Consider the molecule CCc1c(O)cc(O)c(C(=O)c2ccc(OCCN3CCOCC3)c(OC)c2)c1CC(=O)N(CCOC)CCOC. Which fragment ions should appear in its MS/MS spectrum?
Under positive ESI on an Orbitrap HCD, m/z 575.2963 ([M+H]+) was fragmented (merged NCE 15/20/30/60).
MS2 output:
[70.0649, 8] <C4H8N+>
[84.0806, 2] <C5H10N+>
[102.0912, 3] <C5H12NO+>
[114.0911, 100] <C6H12NO+>
[134.1176, 13] <C6H16NO2+>
